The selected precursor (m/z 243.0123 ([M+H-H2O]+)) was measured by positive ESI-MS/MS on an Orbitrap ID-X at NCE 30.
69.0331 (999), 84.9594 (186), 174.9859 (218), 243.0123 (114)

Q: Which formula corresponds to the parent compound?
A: C9H13BrN2O2
Q: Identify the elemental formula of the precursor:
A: C9H12BrN2O+
Q: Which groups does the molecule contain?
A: carboxylic acid, pyrazole, aryl bromide
Q: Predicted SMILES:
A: Cc1nn(C(C)CC(=O)O)c(C)c1Br
Q: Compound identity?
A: 3-(4-Bromo-3,5-dimethyl-pyrazol-1-yl)-butyric acid
